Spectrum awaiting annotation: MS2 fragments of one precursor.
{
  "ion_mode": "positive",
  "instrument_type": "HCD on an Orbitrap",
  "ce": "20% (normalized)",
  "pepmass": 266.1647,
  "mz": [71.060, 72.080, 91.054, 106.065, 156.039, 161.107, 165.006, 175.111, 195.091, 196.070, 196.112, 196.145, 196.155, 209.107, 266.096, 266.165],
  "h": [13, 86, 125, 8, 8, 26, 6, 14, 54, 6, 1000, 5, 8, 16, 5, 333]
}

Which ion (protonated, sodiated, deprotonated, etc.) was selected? [M+H]+. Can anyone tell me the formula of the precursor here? C17H20N3+. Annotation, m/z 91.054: C7H7+. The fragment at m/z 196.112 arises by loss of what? C3H6N2. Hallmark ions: 91.054 = benzyl/tropylium. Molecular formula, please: C17H19N3. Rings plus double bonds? 10. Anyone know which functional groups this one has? aniline nitrogen; benzene ring. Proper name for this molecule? antazoline. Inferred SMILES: c1ccc(CN(CC2=NCCN2)c2ccccc2)cc1.
